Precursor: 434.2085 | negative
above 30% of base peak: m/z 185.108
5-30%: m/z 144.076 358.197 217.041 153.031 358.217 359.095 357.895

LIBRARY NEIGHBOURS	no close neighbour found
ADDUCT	[M+HCOO]-
FORMULA	C24H27N3O2
FRAGMENTS	185.108 C12H13N2-
RDBE	13
GROUPS	amide, alcohol, benzene ring, pyrrolidine, pyrazole
SMILES	Cc1cc(C)n(-c2ccc(CC(=O)N3CCC(CO)(c4ccccc4)C3)cc2)n1
INSTRUMENT	Bruker timsTOF Pro 2
COLLISION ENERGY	20/40/60 eV combined
CCS	209.3
